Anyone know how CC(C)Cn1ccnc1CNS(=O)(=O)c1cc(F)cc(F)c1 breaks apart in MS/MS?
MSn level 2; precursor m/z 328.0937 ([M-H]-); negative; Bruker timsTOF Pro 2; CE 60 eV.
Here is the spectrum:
strong (>30%): 93.0141 113.0213
medium (5-30%): 67.0292 73.0079 87.0106 96.0559 128.0318 129.0157
CCS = 170.7
